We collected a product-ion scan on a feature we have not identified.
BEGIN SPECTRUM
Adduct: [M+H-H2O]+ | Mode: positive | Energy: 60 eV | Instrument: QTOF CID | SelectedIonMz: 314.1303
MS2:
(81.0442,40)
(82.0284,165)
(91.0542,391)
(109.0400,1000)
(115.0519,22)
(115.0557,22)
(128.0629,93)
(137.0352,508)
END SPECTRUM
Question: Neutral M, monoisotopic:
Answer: 331.1332
Question: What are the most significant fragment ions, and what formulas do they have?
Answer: 137.0352 C6H5N2O2+, 109.0400 C5H5N2O+, 91.0542 C7H7+
Question: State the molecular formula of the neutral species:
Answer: C17H18FN3O3
Question: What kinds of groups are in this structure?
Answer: carboxylic acid; amide; benzene ring; pyrrolidine; pyrazole
Question: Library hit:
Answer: rac-5-[(3R,4R)-3-benzyl-4-fluoropyrrolidine-1-carbonyl]-1-methyl-1H-pyrazole-4-carboxylic acid
Question: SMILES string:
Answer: O=C(O)c1cnn(C)c1C(=O)N1CC(F)C(Cc2ccccc2)C1
